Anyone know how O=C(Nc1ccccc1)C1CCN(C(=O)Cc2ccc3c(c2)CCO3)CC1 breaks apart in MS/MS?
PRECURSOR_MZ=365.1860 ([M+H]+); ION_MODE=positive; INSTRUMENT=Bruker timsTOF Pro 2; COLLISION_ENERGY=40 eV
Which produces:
205.134	53	C12H17N2O+
133.065	999	C9H9O+
112.076	858	C6H10NO+
105.070	30	C8H9+
94.065	41	C6H8N+
84.081	206	C5H10N+
CCS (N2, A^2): 193.7
